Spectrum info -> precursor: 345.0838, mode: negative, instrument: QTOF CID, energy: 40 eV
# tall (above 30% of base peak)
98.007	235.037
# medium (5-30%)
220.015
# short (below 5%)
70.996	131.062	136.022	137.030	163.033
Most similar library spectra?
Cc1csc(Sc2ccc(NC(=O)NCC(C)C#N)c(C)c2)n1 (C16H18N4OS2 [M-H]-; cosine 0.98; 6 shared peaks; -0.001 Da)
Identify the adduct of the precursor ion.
[M-H]-
Molecular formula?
C16H18N4OS2
Determine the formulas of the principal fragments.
235.037 C11H11N2S2-, 220.015 C10H8N2S2-, 98.007 C4H4NS-
Which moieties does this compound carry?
nitrile; urea; benzene ring; thiazole
Output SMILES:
Cc1csc(Sc2ccc(NC(=O)N(C)CCC#N)c(C)c2)n1
Compound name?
3-(2-cyanoethyl)-3-methyl-1-{2-methyl-4-[(4-methyl-1,3-thiazol-2-yl)sulfanyl]phenyl}urea
